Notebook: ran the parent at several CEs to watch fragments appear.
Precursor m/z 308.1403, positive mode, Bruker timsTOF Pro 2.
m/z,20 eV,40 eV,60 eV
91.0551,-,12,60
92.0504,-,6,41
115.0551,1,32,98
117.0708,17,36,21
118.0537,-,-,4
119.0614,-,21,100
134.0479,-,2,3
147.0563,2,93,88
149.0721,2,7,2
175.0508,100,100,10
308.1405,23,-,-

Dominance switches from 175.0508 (C9H7N2O2+) to 119.0614 (C7H7N2+) across the collision energy range.
{"adduct": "[M+H]+", "fragments": "175.0508 C9H7N2O2+; 147.0563 C8H7N2O+; 119.0614 C7H7N2+; 117.0708 C9H9+; 115.0551 C9H7+; 91.0551 C7H7+", "formula": "C18H17N3O2", "smiles": "Cn1c(=O)[nH]c2ccc(C(=O)NCC3Cc4ccccc43)cc21", "name": "N-({bicyclo[4.2.0]octa-1,3,5-trien-7-yl}methyl)-3-methyl-2-oxo-2,3-dihydro-1H-1,3-benzodiazole-5-carboxamide"}
